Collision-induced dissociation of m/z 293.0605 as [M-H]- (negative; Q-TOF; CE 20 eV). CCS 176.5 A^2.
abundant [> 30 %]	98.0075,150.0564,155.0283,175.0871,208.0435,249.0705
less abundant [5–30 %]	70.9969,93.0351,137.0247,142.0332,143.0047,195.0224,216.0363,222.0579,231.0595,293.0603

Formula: C13H14N2O4S
Name: 2-methyl-5-{[N-methyl-1-(4-methyl-1,3-thiazol-5-yl)formamido]methyl}furan-3-carboxylic acid
Smiles: Cc1ncsc1C(=O)N(C)Cc1cc(C(=O)O)c(C)o1
